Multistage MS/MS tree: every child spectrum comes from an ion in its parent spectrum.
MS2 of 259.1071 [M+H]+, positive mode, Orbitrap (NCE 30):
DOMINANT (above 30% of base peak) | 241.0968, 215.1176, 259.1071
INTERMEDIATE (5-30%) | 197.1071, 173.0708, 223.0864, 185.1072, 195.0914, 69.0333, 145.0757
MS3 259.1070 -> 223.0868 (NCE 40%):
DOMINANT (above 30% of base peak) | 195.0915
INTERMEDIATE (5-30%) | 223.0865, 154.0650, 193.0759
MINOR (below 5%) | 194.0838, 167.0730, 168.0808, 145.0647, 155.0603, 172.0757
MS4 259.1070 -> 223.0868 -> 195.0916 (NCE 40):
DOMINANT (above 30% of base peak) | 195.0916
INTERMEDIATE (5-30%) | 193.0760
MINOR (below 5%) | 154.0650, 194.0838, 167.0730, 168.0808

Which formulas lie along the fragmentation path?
C14H15N2O3+ -(H4O2)-> C14H11N2O+ -(CO)-> C13H11N2+
Chemical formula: C14H14N2O3. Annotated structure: O=C(O)C1CCOC1c1nccn1-c1ccccc1.
